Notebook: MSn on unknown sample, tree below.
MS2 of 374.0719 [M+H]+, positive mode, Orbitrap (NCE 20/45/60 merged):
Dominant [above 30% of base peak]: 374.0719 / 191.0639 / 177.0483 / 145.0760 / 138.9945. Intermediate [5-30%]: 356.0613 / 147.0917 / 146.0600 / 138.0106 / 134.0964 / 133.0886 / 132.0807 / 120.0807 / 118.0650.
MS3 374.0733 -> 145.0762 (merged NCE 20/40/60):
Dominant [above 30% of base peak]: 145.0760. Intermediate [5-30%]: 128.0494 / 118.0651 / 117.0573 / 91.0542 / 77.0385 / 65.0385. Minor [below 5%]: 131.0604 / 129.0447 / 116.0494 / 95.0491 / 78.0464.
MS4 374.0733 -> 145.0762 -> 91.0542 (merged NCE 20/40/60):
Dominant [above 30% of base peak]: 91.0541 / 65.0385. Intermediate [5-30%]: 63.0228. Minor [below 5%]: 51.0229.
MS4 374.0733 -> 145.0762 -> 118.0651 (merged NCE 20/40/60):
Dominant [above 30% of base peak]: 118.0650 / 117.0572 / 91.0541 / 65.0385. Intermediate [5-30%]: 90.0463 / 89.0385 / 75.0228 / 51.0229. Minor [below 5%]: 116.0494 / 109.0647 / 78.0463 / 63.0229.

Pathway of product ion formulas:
C18H17ClN3O2S+ -(C9H8ClNO2S)-> C9H9N2+ -(C2H2N2)-> C7H7+
C18H17ClN3O2S+ -(C9H8ClNO2S)-> C9H9N2+ -(CHN)-> C8H8N+
{"formula": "C18H16ClN3O2S", "smiles": "Cc1ccc(C)c(N2C(=O)CSC2=NNC(=O)c2ccccc2Cl)c1"}
